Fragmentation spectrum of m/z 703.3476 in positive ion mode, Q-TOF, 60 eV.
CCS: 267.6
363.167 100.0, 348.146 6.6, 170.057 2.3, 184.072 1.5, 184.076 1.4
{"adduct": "[2M+Na]+", "formula": "C20H24N2O3", "groups": "amide; methoxy; aniline nitrogen; benzene ring", "smiles": "COc1ccc(CNC(=O)CNc2c(OC)ccc3c2CCC3)cc1", "name": "2-[(5-methoxy-2,3-dihydro-1H-inden-4-yl)amino]-N-[(4-methoxyphenyl)methyl]acetamide"}
